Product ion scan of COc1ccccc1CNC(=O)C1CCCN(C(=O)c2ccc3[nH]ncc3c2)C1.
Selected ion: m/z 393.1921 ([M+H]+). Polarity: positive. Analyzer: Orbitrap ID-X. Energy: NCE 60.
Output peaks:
(145.040, 100) "C8H5N2O+"; (91.054, 33) "C7H7+"; (121.065, 22) "C8H9O+"; (109.065, 12) "C7H9O+";
(135.056, 9) "C7H7N2O+"; (93.070, 8) "C7H9+"; (90.034, 3) "C6H4N+"; (119.061, 2) "C7H7N2+"
